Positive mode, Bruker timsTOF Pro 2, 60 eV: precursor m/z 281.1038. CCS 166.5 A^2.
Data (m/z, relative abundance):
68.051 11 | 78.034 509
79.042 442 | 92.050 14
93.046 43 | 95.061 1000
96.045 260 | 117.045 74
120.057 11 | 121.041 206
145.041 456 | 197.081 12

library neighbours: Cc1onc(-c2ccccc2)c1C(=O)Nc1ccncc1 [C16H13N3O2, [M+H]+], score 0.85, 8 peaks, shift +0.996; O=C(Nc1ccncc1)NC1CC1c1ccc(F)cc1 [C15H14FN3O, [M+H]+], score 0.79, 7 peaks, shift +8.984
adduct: [M+H]+
candidate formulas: C15H12N4O2 (+1.8 ppm), C12H13FN4O3 (-2.3 ppm), C7H13F5N4O2 (+2.3 ppm), C11H18ClFN2O3 (-8.8 ppm); 28 CHNOPSFCl formulas within 10 ppm
formula: C15H12N4O2
smiles: N(C(=O)c1c(-c2ccncc2)noc1C)c1ccncc1
